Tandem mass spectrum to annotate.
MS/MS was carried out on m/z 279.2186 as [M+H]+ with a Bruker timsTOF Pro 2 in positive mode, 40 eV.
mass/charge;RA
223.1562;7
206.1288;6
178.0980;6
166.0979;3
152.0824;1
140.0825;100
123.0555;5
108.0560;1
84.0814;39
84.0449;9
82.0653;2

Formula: C15H26N4O
Smiles: COc1cc(C)nc(NC2CCN(C(C)(C)C)CC2)n1
